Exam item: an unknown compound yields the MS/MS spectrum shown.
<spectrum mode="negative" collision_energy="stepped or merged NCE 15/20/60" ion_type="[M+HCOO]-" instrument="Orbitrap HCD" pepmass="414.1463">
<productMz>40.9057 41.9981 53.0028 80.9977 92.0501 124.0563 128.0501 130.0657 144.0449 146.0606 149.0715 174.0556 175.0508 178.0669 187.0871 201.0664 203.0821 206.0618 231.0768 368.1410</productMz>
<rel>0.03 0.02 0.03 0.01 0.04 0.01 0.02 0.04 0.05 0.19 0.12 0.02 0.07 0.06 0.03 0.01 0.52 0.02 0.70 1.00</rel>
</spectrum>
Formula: C20H20FN3O3
Smiles: CNC(=O)c1cccc(NC(=O)C2CC(=O)N(c3ccc(F)c(C)c3)C2)c1
